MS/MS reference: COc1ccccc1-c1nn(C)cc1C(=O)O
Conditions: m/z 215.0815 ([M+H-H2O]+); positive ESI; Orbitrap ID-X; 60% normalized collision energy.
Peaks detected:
42.034 (25), 65.038 (10, C5H5+), 91.054 (37, C7H7+), 103.041 (14), 103.054 (9), 104.049 (6), 115.054 (27), 116.049 (13), 117.057 (24), 118.065 (10), 119.049 (10), 128.049 (7), 129.044 (33), 143.060 (41, C9H7N2+), 144.044 (8), 144.068 (24, C9H8N2+), 171.055 (39, C10H7N2O+), 172.063 (61, C10H8N2O+), 199.050 (32, C11H7N2O2+), 200.058 (100, C11H8N2O2+)
